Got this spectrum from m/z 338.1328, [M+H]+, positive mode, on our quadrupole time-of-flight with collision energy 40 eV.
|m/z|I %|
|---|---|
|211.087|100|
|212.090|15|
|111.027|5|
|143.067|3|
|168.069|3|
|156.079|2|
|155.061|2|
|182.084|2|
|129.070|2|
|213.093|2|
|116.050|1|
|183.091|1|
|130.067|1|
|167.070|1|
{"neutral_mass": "337.1249", "candidate_formulas": "C11H21ClFN7S (+1.0 ppm), C19H19N3OS (+1.9 ppm), C11H15N9O4 (+2.4 ppm), C10H19N5O8 (+6.4 ppm); 57 CHNOPSFCl formulas within 10 ppm", "formula": "C19H19N3OS", "smiles": "O=C(NCCc1cccs1)c1cc(C2CC2)nn1-c1ccccc1", "name": "3-cyclopropyl-1-phenyl-N-[2-(thiophen-2-yl)ethyl]-1H-pyrazole-5-carboxamide"}
